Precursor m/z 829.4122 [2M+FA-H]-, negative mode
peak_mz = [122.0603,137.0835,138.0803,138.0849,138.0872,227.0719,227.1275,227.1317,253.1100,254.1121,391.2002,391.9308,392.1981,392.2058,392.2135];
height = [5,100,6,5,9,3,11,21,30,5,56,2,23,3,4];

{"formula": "C20H24N8O", "groups": "urea, benzene ring, pyrimidine", "smiles": "CN(C)c1ncc(NC(=O)NC2CCc3nnc(Cc4ccccc4)n3C2)cn1", "instrument": "Bruker timsTOF Pro 2", "collision_energy": "60 eV", "ccs": "279.4"}
